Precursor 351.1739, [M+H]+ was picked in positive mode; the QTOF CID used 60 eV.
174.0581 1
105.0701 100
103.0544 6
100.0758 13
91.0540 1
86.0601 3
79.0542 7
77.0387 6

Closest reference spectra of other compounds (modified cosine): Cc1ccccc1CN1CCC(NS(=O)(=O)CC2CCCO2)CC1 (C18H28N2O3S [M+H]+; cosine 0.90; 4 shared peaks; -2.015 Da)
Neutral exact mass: 350.1664
Possible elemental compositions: C18H26N2O3S (+0.6 ppm), C11H23FN8O2S (+5.0 ppm), C11H26F3N4O3P (-8.1 ppm), C14H22N8OS (+8.3 ppm); 53 CHNOPSFCl formulas within 10 ppm
Which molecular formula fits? C18H26N2O3S
Fragment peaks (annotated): 105.0701 C8H9+; 103.0544 C8H7+; 100.0758 C5H10NO+; 79.0542 C6H7+; 77.0387 C6H5+
What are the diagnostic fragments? 100.0758 = methylene-morpholinium; 77.0387 = phenyl
Sum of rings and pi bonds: 7
Detected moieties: amide; thioether; benzene ring; morpholine
Structure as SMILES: c1(C)ccc(C(CC)NC(=O)CSCC(=O)N2CCOCC2)cc1
